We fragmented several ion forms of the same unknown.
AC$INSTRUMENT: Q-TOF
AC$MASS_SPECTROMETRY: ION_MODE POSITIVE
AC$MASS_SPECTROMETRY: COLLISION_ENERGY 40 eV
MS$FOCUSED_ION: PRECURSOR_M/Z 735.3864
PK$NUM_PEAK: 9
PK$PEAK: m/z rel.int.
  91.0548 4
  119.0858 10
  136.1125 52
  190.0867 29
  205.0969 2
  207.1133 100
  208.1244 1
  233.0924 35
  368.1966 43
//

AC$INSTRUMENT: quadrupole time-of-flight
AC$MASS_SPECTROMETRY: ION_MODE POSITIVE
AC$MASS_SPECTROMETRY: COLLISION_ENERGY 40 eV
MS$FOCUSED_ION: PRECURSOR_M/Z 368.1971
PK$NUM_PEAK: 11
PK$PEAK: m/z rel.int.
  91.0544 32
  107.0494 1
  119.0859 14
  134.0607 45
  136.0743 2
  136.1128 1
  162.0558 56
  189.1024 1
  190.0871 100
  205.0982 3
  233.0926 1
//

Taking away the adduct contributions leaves 367.1896 from 735.3864 as [2M+H]+, 367.1898 from 368.1971 as [M+H]+.
FORMULA: C21H25N3O3
FRAGMENTS: from the [2M+H]+ precursor, 368.1966 C21H26N3O3+; 233.0924 C12H13N2O3+; 207.1133 C11H15N2O2+; 190.0867 C11H12NO2+; 136.1125 C9H14N+
SMILES: CC(CNC(=O)NCCCN1C(=O)COc2ccccc21)c1ccccc1
